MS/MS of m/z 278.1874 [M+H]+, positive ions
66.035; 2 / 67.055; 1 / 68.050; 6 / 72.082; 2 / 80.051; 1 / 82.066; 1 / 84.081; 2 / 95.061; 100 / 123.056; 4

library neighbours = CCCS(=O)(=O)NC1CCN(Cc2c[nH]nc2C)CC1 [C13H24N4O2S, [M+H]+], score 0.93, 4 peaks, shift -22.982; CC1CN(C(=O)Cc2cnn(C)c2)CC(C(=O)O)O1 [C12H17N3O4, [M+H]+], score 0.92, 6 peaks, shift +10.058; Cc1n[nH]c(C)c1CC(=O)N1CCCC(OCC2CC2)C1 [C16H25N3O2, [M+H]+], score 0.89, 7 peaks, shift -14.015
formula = C15H23N3O2
groups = amide; morpholine; pyrazole
smiles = Cn1cc(CC(=O)N2CC(C)(C)OC3CCCC32)cn1
instrument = Bruker timsTOF Pro 2
collision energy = 60 eV
